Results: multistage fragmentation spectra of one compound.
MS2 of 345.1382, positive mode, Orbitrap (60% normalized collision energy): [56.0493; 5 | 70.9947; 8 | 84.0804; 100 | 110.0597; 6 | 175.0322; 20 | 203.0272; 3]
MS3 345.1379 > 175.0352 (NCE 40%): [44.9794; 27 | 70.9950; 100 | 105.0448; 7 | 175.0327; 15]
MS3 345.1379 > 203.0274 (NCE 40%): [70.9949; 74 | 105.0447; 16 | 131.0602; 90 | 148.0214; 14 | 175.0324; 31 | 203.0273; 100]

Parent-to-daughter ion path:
C17H21N4O2S+ -(C7H14N2O)-> C10H7N2OS+
Question: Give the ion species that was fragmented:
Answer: [M+H]+
Question: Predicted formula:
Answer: C17H20N4O2S
Question: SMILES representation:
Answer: CNC(=O)C1CCCCN1C(=O)Cc1csc(-c2cccnc2)n1
